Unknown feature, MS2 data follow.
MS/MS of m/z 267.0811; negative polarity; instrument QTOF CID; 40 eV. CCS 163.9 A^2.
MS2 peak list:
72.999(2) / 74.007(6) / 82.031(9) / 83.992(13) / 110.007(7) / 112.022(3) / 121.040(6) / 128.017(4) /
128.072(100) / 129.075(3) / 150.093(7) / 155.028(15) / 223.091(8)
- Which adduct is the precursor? [M-H]-
- Empirical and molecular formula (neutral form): C12H16N2O3S
- Candidate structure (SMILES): O=C(O)C1CCCN(C(=O)CCc2nccs2)C1
